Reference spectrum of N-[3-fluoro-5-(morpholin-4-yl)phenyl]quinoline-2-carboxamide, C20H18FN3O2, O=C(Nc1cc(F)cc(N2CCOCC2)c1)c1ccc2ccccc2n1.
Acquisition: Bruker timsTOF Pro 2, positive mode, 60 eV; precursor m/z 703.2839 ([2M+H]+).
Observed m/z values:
128.050 100
156.045 28
352.146 61
